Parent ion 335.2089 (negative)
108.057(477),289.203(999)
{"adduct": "[M+HCOO]-", "candidate_formulas": "C16H26N4O (+0.1 ppm), C16H34S2 (+1.7 ppm), C13H27FN4O2 (-3.8 ppm), C15H30O5 (+4.7 ppm); 8 CHNOPSFCl formulas within 10 ppm", "formula": "C16H26N4O", "smiles": "CCC1CCC(C(=O)NCCn2cnnc2C2CC2)CC1", "name": "(1s,4r)-N-[2-(3-cyclopropyl-4H-1,2,4-triazol-4-yl)ethyl]-4-ethylcyclohexane-1-carboxamide", "instrument": "Bruker timsTOF Pro 2", "collision_energy": "20 eV", "ccs": "189.7"}
